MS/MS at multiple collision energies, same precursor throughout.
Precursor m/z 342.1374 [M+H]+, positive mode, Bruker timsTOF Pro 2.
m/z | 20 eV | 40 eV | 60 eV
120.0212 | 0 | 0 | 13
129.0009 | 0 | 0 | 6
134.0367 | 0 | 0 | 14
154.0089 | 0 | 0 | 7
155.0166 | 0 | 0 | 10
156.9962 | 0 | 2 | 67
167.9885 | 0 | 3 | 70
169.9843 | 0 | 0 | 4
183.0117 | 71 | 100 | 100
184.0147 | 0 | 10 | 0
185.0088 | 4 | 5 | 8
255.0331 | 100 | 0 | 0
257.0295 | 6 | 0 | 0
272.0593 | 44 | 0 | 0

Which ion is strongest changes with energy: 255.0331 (C11H11O5S+) at the low end, 183.0117 (C8H7O3S+) at the high end.
1. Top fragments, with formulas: 272.0593 C11H14NO5S+; 255.0331 C11H11O5S+; 183.0117 C8H7O3S+; 156.9962 C6H5O3S+; 134.0367 C8H6O2+; 120.0212 C7H4O2+
2. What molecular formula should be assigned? C16H23NO5S
3. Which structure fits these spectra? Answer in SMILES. CCC(C)(C)NC(=O)CCS(=O)(=O)c1ccc2c(c1)OCCO2
